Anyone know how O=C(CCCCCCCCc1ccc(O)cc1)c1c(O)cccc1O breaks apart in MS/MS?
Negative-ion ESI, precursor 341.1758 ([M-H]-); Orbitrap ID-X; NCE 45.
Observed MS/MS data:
109.0295 (rel. 100) (C6H5O2-)
229.1604 (rel. 4)
231.1396 (rel. 8) (C15H19O2-)
249.1503 (rel. 13) (C15H21O3-)
273.1504 (rel. 7)
341.1772 (rel. 18) (C21H25O4-)
